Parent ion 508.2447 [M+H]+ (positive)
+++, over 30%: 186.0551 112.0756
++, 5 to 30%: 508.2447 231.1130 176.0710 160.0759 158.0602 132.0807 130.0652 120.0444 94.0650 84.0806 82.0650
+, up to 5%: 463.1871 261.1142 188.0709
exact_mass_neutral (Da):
507.2383
State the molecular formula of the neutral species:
C29H29N7O2
Precursor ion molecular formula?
C29H30N7O2+
Which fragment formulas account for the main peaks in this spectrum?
231.1130 C13H15N2O2+, 186.0551 C11H8NO2+, 158.0602 C10H8NO+, 130.0652 C9H8N+, 112.0756 C6H10NO+, 94.0650 C6H8N+, 84.0806 C5H10N+, 82.0650 C5H8N+
Predicted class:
Benzene and substituted derivatives / Anilides
Q: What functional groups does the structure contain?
amide; tertiary amine; aniline nitrogen; benzene ring; pyridine; pyrimidine
Can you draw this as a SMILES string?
Cc1cc(NC(=O)c2cccc(NC(=O)C=CCN(C)C)c2)ccc1Nc1nccc(-c2cccnc2)n1
Give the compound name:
JNK-IN-8
Instrument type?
Orbitrap ID-X
Energy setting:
NCE 20/30/60 merged
